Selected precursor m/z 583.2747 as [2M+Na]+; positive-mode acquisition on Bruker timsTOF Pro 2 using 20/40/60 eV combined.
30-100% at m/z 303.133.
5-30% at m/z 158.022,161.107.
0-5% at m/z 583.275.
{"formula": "C14H20N2O4", "fragments": "161.107 C10H13N2+; 158.022 C7H5NNaO2+", "smiles": "COCC1CC(OC)CN1C(=O)c1ccc(C)[nH]c1=O"}
